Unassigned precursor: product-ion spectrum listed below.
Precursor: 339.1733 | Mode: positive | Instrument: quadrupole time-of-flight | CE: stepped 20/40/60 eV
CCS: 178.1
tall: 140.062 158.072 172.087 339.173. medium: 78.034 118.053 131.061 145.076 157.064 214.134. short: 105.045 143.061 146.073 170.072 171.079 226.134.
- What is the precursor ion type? [M+H]+
- Mass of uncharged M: 338.1655
- State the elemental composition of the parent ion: C18H20FN6+
- Product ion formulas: 214.134 C13H16N3+; 172.087 C10H10N3+; 158.072 C9H8N3+; 145.076 C9H9N2+; 140.062 C6H7FN3+; 131.061 C8H7N2+; 105.045 C6H5N2+; 78.034 C5H4N+
- Determine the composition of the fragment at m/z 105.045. C6H5N2+
- Anyone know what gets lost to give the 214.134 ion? C5H4FN3
- Assigned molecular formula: C18H19FN6
- What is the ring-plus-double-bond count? 12
- Functional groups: aniline nitrogen, pyridine, pyrazole, aryl fluoride
- Compound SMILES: CC1(C)Cc2c(cnn2-c2ccccn2)CN(c2cnc(F)cn2)C1
- Which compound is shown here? 2-[7,7-dimethyl-1-(pyridin-2-yl)-1H,4H,5H,6H,7H,8H-pyrazolo[4,3-c]azepin-5-yl]-5-fluoropyrazine
